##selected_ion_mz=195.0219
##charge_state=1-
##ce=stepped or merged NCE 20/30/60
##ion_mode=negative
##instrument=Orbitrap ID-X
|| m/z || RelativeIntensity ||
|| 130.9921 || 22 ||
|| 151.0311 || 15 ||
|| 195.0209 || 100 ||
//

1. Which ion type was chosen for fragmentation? [M-H]-
2. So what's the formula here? C10H9ClO2
3. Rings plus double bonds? 6
4. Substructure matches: carboxylic acid; benzene ring; aryl chloride
5. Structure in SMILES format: c1(C2CC2C(=O)O)ccc(Cl)cc1
6. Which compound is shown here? (1R,2R)-2-(4-chlorophenyl)cyclopropanecarboxylic acid
